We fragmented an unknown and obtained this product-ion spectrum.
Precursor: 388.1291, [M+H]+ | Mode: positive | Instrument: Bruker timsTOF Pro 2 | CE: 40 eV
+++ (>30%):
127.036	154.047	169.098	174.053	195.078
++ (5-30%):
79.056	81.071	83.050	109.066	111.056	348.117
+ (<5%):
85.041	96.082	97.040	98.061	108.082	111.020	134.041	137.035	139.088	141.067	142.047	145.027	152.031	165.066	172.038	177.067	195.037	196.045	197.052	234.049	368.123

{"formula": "C17H17F4N3O3", "rdbe": "9", "groups": "urea; benzene ring; aryl fluoride", "smiles": "O=C(NCC(F)(F)c1cc(F)cc(F)c1)Nc1cc(C2CCOCC2)on1", "name": "1-[2-(3,5-difluorophenyl)-2,2-difluoroethyl]-3-[5-(oxan-4-yl)-1,2-oxazol-3-yl]urea"}
